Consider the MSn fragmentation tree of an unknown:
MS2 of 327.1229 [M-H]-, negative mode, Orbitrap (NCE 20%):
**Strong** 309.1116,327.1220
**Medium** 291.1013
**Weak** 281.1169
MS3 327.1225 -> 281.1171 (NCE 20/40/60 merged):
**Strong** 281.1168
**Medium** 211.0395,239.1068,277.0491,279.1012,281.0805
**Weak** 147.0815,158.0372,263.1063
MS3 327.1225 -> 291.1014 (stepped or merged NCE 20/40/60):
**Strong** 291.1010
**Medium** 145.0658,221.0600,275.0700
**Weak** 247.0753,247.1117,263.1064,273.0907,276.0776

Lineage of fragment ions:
C19H19O5- -(CH2O2)-> C18H17O3-
C19H19O5- -(H4O2)-> C19H15O3-
Which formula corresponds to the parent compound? C19H20O5. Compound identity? Panglimycin C. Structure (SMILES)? CC1CC(=O)C2=C(CCC3(O)C2C(=O)c2cccc(O)c2C3O)C1.
